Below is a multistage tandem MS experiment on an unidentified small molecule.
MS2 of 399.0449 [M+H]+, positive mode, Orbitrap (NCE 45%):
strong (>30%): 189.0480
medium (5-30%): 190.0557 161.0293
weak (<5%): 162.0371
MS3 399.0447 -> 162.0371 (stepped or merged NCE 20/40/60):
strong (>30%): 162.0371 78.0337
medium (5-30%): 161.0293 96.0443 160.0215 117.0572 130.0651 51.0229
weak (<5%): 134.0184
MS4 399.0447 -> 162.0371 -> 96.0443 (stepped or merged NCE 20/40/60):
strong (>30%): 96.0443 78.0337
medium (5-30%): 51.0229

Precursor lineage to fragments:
C17H14F3N2O2S2+ -(C8H6F3NO2S)-> C9H8NS+
{"formula": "C17H13F3N2O2S2", "smiles": "O=S(=O)(NCc1ccnc(-c2ccsc2)c1)c1ccccc1C(F)(F)F"}
